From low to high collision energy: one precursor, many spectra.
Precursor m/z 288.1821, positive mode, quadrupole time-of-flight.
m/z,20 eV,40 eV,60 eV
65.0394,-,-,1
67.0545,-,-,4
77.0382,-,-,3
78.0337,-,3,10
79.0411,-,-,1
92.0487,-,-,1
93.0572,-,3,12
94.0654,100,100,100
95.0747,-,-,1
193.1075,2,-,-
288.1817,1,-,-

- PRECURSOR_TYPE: [M+H]+
- Fragment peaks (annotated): 94.0654 C6H8N+, 93.0572 C6H7N+
- Which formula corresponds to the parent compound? C15H21N5O
- SMILES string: Cn1ccc(CNC2CCCN(c3ncc[nH]c3=O)C2)c1
